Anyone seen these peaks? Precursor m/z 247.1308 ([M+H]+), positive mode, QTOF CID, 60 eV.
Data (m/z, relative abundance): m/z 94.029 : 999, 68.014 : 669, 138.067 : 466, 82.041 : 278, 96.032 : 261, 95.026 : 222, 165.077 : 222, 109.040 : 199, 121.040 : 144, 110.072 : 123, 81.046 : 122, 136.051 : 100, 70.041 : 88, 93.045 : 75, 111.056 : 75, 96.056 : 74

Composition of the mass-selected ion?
C11H15N6O+
Neutral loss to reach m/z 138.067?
C5H7N3
Proposed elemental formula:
C11H14N6O
SMILES:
CCOc1cc(N2CCn3cnnc3C2)ncn1
